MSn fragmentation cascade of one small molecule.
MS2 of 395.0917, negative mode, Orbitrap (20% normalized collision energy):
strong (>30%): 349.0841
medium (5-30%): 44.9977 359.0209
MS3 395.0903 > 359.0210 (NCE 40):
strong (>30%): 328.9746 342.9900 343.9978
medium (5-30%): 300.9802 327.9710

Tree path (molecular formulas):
C20H16ClN4O3- -(H8N2)-> C20H8ClN2O3-
Which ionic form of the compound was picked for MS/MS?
[M+HCOO]-
Formula:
C19H15ClN4O
Inferred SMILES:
Nc1n[nH]c2cc(-c3ccc(=O)n(Cc4cccc(Cl)c4)c3)ccc12
